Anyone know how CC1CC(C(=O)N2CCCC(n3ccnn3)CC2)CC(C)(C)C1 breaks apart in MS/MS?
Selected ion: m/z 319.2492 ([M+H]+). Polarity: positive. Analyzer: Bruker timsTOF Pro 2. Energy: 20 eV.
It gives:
98.097/34.0%; 125.133/6.6%; 167.130/8.7%; 250.217/100.0%; 319.249/35.1%
CCS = 175.3
